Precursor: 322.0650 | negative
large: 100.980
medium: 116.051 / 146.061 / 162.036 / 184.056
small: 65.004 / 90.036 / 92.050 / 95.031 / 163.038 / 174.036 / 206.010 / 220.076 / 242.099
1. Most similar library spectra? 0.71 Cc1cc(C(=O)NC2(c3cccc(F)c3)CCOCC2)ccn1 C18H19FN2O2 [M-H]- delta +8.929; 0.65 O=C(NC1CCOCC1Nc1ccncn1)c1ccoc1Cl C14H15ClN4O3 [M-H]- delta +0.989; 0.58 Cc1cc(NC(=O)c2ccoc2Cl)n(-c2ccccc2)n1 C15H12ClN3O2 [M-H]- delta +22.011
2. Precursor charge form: [M-H]-
3. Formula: C16H15ClFNO3
4. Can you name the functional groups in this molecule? amide; benzene ring; furan; aryl fluoride; aryl chloride
5. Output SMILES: O=C(NC1(c2cccc(F)c2)CCOCC1)c1ccoc1Cl
6. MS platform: Bruker timsTOF Pro 2
7. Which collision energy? 40 eV
8. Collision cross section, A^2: 169.8
